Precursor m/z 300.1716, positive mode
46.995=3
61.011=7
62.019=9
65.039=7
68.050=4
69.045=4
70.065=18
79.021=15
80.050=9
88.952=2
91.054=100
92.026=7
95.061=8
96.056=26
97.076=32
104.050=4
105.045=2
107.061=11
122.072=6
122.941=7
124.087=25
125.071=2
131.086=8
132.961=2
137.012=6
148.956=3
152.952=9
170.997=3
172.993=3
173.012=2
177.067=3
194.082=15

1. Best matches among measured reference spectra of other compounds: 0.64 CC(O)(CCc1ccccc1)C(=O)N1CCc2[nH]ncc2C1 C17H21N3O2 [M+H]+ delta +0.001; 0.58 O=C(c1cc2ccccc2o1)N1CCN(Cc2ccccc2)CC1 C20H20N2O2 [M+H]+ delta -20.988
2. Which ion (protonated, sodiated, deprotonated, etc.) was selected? [M+H]+
3. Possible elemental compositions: C9H23ClFN7O (+2.2 ppm), C15H26NO3P (-2.4 ppm), C16H26ClNO2 (-3.0 ppm), C17H21N3O2 (+3.2 ppm); 10 CHNOPSFCl formulas within 5 ppm
4. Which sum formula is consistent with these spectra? C17H21N3O2
5. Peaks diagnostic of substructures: 91.054 = benzyl/tropylium
6. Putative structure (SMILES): CC(O)(CCc1ccccc1)C(=O)N1CCCc2[nH]ncc21
7. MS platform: Orbitrap ID-X
8. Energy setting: NCE 60
